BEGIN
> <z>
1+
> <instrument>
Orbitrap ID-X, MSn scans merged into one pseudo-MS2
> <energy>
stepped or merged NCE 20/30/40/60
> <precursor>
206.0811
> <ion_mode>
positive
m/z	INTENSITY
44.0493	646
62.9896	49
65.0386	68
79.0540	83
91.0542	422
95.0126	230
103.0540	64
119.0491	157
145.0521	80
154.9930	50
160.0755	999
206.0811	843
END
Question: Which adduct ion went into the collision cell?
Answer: [M+H-H2O]+
Question: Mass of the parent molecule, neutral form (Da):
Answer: 223.0845
Question: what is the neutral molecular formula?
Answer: C11H13NO4
Question: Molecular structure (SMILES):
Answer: c1ccc(C(=O)N2CCC(C(=O)O)CC2)o1
